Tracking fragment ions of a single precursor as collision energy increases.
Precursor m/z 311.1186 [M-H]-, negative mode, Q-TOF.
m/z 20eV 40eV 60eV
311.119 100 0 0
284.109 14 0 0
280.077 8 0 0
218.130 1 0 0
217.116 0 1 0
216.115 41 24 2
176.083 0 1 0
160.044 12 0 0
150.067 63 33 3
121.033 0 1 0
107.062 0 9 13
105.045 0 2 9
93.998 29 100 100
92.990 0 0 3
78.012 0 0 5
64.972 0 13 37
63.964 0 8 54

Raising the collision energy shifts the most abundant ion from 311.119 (C13H19N4O3S-) to 93.998 (CH4NO2S-).
{"fragments": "284.109 C12H18N3O3S-, 216.115 C12H14N3O-, 160.044 C6H10NO2S-, 150.067 C7H8N3O-, 107.062 C6H7N2-, 93.998 CH4NO2S-, 64.972 HO2S-, 63.964 O2S-", "formula": "C13H20N4O3S", "smiles": "CNS(=O)(=O)C1CCCN(C(=O)c2n[nH]c3c2CCC3)C1"}
